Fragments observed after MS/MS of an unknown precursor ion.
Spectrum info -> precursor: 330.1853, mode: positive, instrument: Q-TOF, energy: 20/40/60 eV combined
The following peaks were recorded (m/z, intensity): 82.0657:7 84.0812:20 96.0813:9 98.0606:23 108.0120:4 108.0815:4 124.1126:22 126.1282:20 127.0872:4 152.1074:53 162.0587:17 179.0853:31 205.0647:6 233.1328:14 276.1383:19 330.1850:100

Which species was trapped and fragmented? [M+H]+
Determine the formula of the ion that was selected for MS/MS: C15H28N3O3S+
Deduce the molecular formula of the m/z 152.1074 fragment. C9H14NO+
Seeing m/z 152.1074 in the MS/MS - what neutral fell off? C6H14N2O2S
Which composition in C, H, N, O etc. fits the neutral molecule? C15H27N3O3S
Predicted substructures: sulfonamide, urea, pyrrolidine
Predicted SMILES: CS(=O)(=O)N1CCC(CNC(=O)N(CC2CC2)CC2CC2)C1
